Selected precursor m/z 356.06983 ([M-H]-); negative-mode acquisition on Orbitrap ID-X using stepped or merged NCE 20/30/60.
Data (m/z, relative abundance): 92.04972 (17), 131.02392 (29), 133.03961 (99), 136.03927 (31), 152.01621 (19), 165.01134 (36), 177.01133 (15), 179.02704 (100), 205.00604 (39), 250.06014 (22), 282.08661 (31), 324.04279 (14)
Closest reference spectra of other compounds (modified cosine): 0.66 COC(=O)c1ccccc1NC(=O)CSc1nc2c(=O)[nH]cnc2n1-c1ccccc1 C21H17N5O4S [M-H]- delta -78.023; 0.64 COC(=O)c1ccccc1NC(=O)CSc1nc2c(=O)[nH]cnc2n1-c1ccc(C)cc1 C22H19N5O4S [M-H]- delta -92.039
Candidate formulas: C13H19F3NO3PS (-1.2 ppm), C16H18F2NO2PS (+2.0 ppm), C17H15N3O4S (-3.4 ppm), C14H25Cl2NOS2 (+4.6 ppm); 55 CHNOPSFCl formulas within 5 ppm
Top-ranked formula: C17H15N3O4S
Structural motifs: ester; amide; methoxy; nitrile; thioether; benzene ring; pyridine
Name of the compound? methyl 2-({[(3-cyano-4-methyl-6-oxo-1,6-dihydro-2-pyridinyl)sulfanyl]acetyl}amino)benzoate
Propose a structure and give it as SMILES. COC(=O)c1ccccc1NC(=O)CSc1[nH]c(=O)cc(C)c1C#N
